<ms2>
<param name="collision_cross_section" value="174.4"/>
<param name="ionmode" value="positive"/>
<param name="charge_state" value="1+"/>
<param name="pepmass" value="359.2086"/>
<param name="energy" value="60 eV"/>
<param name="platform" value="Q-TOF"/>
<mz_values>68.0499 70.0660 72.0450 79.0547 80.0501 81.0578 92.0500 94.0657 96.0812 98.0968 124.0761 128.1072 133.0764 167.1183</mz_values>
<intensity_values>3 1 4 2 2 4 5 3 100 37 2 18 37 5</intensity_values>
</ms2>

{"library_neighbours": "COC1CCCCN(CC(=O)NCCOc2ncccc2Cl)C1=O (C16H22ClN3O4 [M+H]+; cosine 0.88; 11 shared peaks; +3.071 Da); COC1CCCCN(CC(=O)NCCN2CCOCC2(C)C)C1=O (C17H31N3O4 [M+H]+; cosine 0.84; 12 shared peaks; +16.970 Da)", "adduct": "[M+H]+", "neutral_mass": "358.2005", "candidate_formulas": "C14H29F3N4OS (-0.3 ppm), C19H26N4O3 (+2.3 ppm), C15H31FO8 (+2.9 ppm), C17H23FN8 (-4.6 ppm), C19H29ClF2N2 (+7.2 ppm); 44 CHNOPSFCl formulas within 10 ppm", "formula": "C19H26N4O3", "name": "2-(3-methoxy-2-oxoazepan-1-yl)-N-[2-(2-methyl-1H-1,3-benzodiazol-1-yl)ethyl]acetamide", "smiles": "COC1CCCCN(CC(=O)NCCn2c(C)nc3ccccc32)C1=O"}
